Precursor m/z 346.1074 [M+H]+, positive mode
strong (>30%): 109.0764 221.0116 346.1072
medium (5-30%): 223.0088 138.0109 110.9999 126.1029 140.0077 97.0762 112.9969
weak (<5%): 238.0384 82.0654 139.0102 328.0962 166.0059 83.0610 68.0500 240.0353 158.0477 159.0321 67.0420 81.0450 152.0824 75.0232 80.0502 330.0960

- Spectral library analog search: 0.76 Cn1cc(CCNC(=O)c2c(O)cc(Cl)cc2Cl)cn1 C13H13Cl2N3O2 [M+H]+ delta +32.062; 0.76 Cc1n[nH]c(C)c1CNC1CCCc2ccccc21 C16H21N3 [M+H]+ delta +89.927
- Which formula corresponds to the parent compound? C16H16ClN5O2
- Formula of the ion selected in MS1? C16H17ClN5O2+
- Major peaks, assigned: 328.0962 C16H15ClN5O+, 238.0384 C10H9ClN3O2+, 221.0116 C10H6ClN2O2+, 126.1029 C6H12N3+, 110.9999 C6H4Cl+, 109.0764 C6H9N2+, 97.0762 C5H9N2+
- Anyone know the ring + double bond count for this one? 11
- Substructure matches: amide; benzene ring; pyrazole; aryl chloride
- SMILES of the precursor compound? Cn1nccc1CCNC(=O)c1nn(-c2ccc(Cl)cc2)cc1O
- What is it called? 1-(4-chlorophenyl)-4-hydroxy-N-[2-(1-methyl-1H-pyrazol-5-yl)ethyl]-1H-pyrazole-3-carboxamide
- Instrument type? Bruker timsTOF Pro 2
- Which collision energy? stepped 20/40/60 eV
- CCS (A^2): 187.7
